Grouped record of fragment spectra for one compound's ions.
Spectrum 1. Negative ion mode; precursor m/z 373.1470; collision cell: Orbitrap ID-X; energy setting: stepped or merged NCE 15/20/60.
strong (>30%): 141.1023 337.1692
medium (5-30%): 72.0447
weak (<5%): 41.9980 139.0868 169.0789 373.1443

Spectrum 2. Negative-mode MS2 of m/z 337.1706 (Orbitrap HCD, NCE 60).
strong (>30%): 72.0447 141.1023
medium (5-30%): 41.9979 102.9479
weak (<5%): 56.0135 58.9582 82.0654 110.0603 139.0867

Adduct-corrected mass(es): 338.1776 from 373.1470 as [M+Cl]-; 338.1779 from 337.1706 as [M-H]-.
Give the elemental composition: C16H26N4O2S
Assign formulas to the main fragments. from the [M-H]- precursor, 41.9979 CNO-
Can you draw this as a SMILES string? CNC(=O)C1CCCN(C(=O)Nc2sc(C)nc2CC(C)C)C1
